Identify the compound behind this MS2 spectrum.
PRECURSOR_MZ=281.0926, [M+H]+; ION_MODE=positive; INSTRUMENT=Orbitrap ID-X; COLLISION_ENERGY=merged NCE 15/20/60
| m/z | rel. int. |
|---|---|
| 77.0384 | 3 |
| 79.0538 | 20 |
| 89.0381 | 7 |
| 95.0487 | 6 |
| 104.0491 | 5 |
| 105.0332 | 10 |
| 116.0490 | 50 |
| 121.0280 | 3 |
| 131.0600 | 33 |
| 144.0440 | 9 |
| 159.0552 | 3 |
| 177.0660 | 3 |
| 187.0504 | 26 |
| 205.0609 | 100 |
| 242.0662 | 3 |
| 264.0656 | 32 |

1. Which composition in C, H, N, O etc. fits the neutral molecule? C16H12N2O3
2. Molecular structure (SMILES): NC(=O)c1nc(-c2ccccc2)oc1Oc1ccccc1
